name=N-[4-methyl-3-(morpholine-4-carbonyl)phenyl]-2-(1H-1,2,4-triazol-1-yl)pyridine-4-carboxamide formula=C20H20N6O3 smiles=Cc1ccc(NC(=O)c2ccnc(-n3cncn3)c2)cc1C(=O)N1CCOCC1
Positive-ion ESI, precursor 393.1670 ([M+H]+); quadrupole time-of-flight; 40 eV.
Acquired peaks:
145.0519:0.033 / 173.0469:0.193 / 206.0718:0.025 / 208.0881:0.076 / 209.0729:0.112 / 224.0831:0.108 / 233.0828:0.029 / 234.0678:0.104 / 236.0732:0.022 / 251.0939:0.276 / 278.1045:0.102 / 279.0933:0.055 / 306.0995:1.000
CCS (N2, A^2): 189.7
